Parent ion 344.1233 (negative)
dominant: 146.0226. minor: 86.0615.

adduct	[M-H]-
formula	C15H18F3N3O3
fragments	146.0226 C6H3F3N-
name	N-[1-(morpholin-4-yl)-1-oxobutan-2-yl]-2-(trifluoromethyl)pyridine-3-carboxamide
smiles	CCC(NC(=O)c1cccnc1C(F)(F)F)C(=O)N1CCOCC1
instrument	Bruker timsTOF Pro 2
collision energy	40 eV
ccs	172.6
